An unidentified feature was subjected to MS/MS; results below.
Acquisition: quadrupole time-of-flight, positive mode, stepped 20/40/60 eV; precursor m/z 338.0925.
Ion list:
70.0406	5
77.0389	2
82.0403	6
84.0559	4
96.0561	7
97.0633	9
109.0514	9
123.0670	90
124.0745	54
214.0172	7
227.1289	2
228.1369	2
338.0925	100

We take [M+H]+, so the intact neutral weighs 338.0925 - 1.0073 = 337.0852 Da.
Taking C13H15N5O4S from the 86 candidates at 10 ppm (+2.2 ppm error, RDBE 9).
Product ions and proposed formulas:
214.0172 C8H8NO4S+, loss of C5H8N4
124.0745 C7H10NO+, loss of C6H6N4O3S
123.0670 C5H7N4+, loss of C8H9NO4S
109.0514 C4H5N4+, loss of C9H11NO4S
96.0561 C4H6N3+, loss of C9H10N2O4S
Structural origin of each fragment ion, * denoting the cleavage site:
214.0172 *S(=O)(=O)c1cc(C)c(C)cc1[N+](=O)[O-]
123.0670 *N1CCCn2ncnc21
96.0561 *CCn1ncnc1*
ID: Cc1cc([N+](=O)[O-])c(S(=O)(=O)N2CCCn3ncnc32)cc1C  FORMULA: C13H15N5O4S
